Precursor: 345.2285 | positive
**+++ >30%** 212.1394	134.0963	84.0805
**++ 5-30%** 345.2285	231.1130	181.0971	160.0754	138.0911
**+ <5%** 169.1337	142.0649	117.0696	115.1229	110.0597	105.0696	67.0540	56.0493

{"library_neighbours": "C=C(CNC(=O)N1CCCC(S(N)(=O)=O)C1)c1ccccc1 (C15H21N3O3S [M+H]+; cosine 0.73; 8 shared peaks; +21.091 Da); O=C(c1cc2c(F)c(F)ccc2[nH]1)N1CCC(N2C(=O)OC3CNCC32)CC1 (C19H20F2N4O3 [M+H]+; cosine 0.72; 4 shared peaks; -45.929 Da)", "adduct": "[M+H]+", "formula": "C19H28N4O2", "fragments": "212.1394 C10H18N3O2+; 134.0963 C9H12N+; 84.0805 C5H10N+", "smiles": "CNC1CCCN(C(=O)CCNC(=O)N2CCc3ccccc3C2)C1", "instrument": "Orbitrap ID-X", "collision_energy": "merged NCE 20/30/60"}
